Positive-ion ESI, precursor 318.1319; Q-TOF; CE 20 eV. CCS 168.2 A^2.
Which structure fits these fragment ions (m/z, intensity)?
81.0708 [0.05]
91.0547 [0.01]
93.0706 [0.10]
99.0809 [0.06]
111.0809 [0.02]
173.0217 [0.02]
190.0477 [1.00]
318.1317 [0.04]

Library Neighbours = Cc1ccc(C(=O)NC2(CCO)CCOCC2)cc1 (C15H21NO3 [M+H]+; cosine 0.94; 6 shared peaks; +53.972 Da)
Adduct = [M+H]+
Neutral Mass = 317.1239
Formula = C15H18F3NO3
Smiles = O=C(NC1(CCO)CCOCC1)c1ccc(F)c(C(F)F)c1
